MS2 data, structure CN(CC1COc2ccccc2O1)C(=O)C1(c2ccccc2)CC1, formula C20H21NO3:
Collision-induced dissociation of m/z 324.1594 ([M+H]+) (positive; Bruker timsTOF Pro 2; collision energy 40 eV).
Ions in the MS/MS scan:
Ion m/z	rel. int.	Annotation
117.070	1.000	C9H9+
115.055	0.249	C9H7+
91.054	0.146	C7H7+
147.045	0.130	C9H7O2+
188.144	0.033	C13H18N+
121.028	0.025	C7H5O2+
CCS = 172.8
